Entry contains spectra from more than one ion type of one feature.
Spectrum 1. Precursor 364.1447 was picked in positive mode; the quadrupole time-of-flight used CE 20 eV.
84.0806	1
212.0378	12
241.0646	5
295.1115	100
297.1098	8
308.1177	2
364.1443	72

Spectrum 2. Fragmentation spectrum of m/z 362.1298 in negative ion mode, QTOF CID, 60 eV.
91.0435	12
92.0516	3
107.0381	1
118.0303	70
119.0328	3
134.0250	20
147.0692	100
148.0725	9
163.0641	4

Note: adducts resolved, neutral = 363.1374 from 364.1447 as [M+H]+, 363.1371 from 362.1298 as [M-H]-.
{"formula": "C16H21N5O3S", "fragments": "from the [M-H]- precursor, 118.0303 C7H4NO-; 92.0516 C6H6N-; 91.0435 C6H5N-", "smiles": "CCC(=O)Nc1ccc(S(=O)(=O)N2CCCC(n3cncn3)C2)cc1"}
